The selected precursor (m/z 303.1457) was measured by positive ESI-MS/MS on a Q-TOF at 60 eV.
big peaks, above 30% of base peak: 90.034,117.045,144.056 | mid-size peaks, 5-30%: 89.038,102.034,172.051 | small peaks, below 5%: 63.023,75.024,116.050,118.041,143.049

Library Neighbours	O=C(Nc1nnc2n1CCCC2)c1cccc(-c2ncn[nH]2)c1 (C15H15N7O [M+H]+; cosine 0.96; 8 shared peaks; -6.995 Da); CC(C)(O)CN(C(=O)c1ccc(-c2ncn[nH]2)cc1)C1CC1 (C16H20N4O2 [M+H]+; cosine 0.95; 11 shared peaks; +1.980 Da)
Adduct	[M+H]+
Formula	C15H18N4O3
Smiles	COC1CC(CO)N(C(=O)c2cccc(-c3ncn[nH]3)c2)C1
